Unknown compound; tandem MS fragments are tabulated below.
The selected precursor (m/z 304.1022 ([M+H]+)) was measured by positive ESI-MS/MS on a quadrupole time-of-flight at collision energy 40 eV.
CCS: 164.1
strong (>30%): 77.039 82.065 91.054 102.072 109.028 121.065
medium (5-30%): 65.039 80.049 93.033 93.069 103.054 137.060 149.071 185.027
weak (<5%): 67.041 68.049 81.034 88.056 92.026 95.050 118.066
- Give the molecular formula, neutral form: C13H18FNO4S
- Compound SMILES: CCOc1ccc(S(=O)(=O)N2CC(F)CC2CO)cc1
